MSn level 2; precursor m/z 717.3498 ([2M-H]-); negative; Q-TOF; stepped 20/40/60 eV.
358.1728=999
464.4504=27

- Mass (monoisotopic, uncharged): 359.1780
- Determine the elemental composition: C18H25N5OS
- Groups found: amide, tertiary amine, piperidine, pyrazole, thiazole
- Inferred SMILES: CCCc1nc(CN2CCC3(CC2)CC3NC(=O)c2cc[nH]n2)cs1
